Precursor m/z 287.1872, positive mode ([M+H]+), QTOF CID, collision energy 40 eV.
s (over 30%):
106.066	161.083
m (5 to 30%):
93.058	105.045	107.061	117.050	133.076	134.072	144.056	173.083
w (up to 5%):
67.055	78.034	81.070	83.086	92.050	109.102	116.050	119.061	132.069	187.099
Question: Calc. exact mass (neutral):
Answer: 286.1794
Question: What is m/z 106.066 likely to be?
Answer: C7H8N+
Question: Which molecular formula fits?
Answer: C16H22N4O
Question: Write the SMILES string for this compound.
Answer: CC(CC1CCOCC1)Nc1c[nH]nc1-c1ccccn1
